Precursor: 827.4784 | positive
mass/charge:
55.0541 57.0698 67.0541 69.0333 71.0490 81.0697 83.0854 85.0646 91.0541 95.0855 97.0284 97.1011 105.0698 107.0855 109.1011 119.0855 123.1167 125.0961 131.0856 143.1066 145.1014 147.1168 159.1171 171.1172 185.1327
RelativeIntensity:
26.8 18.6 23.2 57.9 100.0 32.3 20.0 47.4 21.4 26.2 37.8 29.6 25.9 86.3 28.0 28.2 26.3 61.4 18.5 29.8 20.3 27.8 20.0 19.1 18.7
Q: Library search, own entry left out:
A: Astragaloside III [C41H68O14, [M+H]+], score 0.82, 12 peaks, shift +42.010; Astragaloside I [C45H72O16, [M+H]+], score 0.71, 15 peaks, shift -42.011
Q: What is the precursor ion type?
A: [M+H]+
Q: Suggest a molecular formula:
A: C43H70O15
Q: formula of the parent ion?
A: C43H71O15+
Q: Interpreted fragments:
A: 143.1066 C8H15O2+, 125.0961 C8H13O+, 107.0855 C8H11+, 97.0284 C5H5O2+, 85.0646 C5H9O+, 81.0697 C6H9+, 71.0490 C4H7O+, 69.0333 C4H5O+
Q: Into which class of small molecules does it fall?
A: Lipids and lipid-like molecules > Steroids and steroid derivatives > Steroidal glycosides
Q: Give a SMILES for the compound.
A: CC(=O)OC1C(O)COC(OC2CCC34CC35CCC3(C)C(C6(C)CCC(C(C)(C)O)O6)C(O)CC3(C)C5CC(OC3OC(CO)C(O)C(O)C3O)C4C2(C)C)C1O
Q: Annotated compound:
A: Isoastragaloside II
Q: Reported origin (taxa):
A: Astragalus mongholicus, Astragalus membranaceus, among others
Q: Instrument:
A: Orbitrap ID-X
Q: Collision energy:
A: NCE 60%
